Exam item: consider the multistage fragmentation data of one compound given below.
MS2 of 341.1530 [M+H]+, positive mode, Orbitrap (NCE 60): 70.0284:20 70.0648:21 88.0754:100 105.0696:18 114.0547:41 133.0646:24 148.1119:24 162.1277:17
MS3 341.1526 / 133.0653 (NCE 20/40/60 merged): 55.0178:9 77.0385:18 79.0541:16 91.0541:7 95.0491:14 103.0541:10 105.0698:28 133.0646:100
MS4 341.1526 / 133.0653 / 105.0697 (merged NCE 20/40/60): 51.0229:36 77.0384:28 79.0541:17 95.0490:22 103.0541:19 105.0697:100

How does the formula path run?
C16H25N2O4S+, minus C7H16N2O3S gives C9H9O+, minus CO gives C8H9+
State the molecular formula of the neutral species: C16H24N2O4S. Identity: 4-(3-Morpholin-4-yl-3-oxo-propyl)-N-propyl-benzenesulfonamide. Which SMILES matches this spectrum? C1COCCN1C(=O)CCc1ccc(S(=O)(=O)NCCC)cc1.
